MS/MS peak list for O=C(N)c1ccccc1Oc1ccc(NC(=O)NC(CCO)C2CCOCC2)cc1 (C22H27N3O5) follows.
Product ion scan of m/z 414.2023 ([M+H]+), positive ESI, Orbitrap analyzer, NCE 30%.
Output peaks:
79.054 11 C6H7+
95.085 9 C7H11+
107.085 10 C8H11+
143.107 9 C8H15O2+
160.133 38 C8H18NO2+
212.071 100 C13H10NO2+
229.097 23 C13H13N2O2+
255.077 11 C14H11N2O3+
